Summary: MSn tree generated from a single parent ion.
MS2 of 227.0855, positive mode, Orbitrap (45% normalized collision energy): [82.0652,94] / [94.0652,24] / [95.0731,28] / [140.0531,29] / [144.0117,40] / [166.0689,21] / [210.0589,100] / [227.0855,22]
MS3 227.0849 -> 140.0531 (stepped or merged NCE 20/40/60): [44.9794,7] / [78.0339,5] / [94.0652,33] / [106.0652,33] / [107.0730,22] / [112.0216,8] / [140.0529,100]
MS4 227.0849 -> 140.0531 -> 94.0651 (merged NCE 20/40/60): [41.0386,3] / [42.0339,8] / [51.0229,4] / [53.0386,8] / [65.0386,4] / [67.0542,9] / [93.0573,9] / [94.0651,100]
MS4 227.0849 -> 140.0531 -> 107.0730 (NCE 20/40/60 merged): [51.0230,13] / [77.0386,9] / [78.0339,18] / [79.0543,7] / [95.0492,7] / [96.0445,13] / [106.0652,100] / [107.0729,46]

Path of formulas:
C10H15N2O2S+ -(C3H5NO2)-> C7H10NS+ -(CH2S)-> C6H8N+
C10H15N2O2S+ -(C3H5NO2)-> C7H10NS+ -(HS)-> C7H9N+
Which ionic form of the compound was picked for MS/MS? [M+H]+
Composition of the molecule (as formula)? C10H14N2O2S
Which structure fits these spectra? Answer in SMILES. Cc1nc(C2CCNCC2)sc1C(=O)O
